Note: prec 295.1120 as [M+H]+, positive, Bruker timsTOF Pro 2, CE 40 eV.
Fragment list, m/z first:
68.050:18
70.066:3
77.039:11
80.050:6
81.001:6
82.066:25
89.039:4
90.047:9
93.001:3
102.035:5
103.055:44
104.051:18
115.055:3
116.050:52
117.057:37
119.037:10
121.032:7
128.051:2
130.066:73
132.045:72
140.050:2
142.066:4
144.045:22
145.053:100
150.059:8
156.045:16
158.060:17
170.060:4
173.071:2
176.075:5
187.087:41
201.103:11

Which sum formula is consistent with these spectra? C14H18N2O3S. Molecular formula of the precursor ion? C14H19N2O3S+. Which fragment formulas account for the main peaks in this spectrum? 145.053 C9H7NO+; 132.045 C8H6NO+; 130.066 C9H8N+. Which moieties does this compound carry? sulfone, tertiary amine, nitrile, benzene ring. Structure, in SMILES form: CCS(=O)(=O)CCN1CC(Oc2ccc(C#N)cc2)C1. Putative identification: 4-({1-[2-(ethanesulfonyl)ethyl]azetidin-3-yl}oxy)benzonitrile.
